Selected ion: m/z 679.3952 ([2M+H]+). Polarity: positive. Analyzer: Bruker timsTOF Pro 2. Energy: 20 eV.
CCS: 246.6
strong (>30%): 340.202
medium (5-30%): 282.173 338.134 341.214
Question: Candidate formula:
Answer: C20H25N3O2
Question: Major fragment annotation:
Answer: 340.202 C20H26N3O2+
